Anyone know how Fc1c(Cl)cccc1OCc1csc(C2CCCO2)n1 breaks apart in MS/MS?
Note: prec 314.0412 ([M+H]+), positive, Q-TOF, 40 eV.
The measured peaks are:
S 30-100% at m/z 71.0493; 150.0376; 169.0558.
M 5-30% at m/z 113.0295; 168.0482.
W 0-5% at m/z 70.9953; 98.0062; 99.0139; 112.0215; 138.0376; 139.0453.
Collision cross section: 165.6
